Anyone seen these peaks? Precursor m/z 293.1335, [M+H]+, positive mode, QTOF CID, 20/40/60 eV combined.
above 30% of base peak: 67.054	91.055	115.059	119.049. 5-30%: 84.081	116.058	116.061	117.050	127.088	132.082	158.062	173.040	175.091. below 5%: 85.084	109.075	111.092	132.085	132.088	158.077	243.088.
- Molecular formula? C15H20N2O2S
- Structure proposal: CSC1CCCC1NC(=O)NC1COc2ccccc21
